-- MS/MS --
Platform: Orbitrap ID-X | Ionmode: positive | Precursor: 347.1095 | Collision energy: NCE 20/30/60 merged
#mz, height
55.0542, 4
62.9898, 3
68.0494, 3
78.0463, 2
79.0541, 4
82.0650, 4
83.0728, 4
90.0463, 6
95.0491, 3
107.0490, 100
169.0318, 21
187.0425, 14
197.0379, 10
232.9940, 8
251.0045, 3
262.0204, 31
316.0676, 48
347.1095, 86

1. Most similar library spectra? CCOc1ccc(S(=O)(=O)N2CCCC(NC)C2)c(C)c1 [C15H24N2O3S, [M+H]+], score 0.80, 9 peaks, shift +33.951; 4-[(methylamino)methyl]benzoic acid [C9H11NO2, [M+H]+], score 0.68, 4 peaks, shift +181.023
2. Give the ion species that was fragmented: [M+H]+
3. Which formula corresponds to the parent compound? C14H22N2O4S2
4. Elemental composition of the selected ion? C14H23N2O4S2+
5. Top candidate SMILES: CNC1CCN(S(=O)(=O)c2cc(S(C)(=O)=O)ccc2C)CC1
